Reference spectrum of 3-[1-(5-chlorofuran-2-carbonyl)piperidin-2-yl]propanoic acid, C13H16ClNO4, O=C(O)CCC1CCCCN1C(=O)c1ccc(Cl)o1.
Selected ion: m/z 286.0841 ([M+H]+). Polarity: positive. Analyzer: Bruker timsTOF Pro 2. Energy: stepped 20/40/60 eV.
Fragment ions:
72.985 <8> [C3H2Cl+]  100.980 <3> [C4H2ClO+]  128.975 <100> [C5H2ClO2+]  268.074 <16> [C13H15ClNO3+]  286.086 <5> [C13H17ClNO4+]
Collision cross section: 159.4
